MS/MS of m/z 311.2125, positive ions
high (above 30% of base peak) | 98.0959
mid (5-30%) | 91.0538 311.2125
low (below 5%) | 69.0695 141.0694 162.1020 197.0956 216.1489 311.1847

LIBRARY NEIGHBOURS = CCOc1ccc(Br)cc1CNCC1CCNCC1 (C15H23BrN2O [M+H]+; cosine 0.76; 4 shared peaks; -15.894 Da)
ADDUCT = [M+H]+
FORMULA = C20H26N2O
PRECURSOR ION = C20H27N2O+
FRAGMENTS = 98.0959 C6H12N+, 91.0538 C7H7+
DIAGNOSTIC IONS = 91.0538 = benzyl/tropylium
SMILES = c1ccc(COc2cccc(CNCC3CCNCC3)c2)cc1
INSTRUMENT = Orbitrap ID-X
COLLISION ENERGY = NCE 20/30/60 merged
